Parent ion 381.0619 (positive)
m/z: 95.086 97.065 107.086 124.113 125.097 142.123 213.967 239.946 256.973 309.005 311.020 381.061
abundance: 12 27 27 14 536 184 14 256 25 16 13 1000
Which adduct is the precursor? [M+H]+. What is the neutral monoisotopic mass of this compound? 380.0536. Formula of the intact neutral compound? C17H18BrFN2O2. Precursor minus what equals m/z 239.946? C8H15NO. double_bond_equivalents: 9. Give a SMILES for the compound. CC1(C)C(NC(=O)c2cc3c(F)cc(Br)cc3[nH]2)C2CCOC21. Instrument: Bruker timsTOF Pro 2. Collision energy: 20 eV. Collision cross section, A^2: 182.9.
